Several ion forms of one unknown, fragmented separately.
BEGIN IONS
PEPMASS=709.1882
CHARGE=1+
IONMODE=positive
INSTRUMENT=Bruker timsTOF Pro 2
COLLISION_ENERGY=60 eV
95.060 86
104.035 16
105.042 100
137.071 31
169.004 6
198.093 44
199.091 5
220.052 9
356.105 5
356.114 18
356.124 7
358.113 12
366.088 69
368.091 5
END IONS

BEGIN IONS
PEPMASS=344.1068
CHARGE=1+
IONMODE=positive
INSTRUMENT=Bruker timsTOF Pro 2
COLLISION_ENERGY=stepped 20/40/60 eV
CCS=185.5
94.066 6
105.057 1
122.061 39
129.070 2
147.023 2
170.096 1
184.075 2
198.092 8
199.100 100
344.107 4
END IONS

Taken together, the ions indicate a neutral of 343.0995 from 709.1882 as [2M+Na]+, 343.0995 from 344.1068 as [M+H]+.
- What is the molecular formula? C17H17N3O3S
- Exercise: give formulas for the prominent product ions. from the [M+H]+ precursor, 199.100 C13H13NO+, 198.092 C13H12NO+, 122.061 C7H8NO+, 94.066 C6H8N+
- Structure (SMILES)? c1(Oc2ccccc2)ccc(N(C)S(=O)(=O)c2cn(C)cn2)cc1
